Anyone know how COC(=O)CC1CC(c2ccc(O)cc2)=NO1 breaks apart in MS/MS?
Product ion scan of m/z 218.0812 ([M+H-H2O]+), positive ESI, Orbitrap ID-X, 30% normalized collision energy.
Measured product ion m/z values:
186.0551 100 / 218.0816 71 / 176.0708 53 / 159.0678 24 / 99.0438 19 / 158.0601 18 / 160.0391 15 / 175.0632 13 / 135.0315 7 / 65.0384 5
